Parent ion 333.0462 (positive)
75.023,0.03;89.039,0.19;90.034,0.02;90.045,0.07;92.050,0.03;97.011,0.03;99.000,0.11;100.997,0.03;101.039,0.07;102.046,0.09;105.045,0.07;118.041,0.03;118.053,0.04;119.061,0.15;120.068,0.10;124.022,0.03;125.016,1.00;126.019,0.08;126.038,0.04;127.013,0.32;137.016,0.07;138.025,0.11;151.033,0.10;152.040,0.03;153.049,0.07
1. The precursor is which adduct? [M+H]+
2. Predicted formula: C16H13ClN2O2S
3. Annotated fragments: 153.049 C7H9N2S+; 151.033 C7H7N2S+; 138.025 C6H6N2S+; 137.016 C6H5N2S+; 125.016 C7H6Cl+; 102.046 C8H6+; 99.000 C5H4Cl+; 89.039 C7H5+
4. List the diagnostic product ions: 125.016 = chlorobenzyl
5. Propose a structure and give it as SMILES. c12cc(Cl)ccc1OC(C(=O)Nc1sc(C)c(C)c1C#N)C2
6. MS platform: Bruker timsTOF Pro 2
7. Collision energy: 60 eV
8. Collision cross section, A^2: 177.4
